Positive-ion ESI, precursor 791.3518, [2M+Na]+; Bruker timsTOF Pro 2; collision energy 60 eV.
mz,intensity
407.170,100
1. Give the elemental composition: C20H24N4O4
2. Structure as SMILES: COc1ccccc1Nc1ncccc1C(=O)NCC1(C(N)=O)CCOCC1
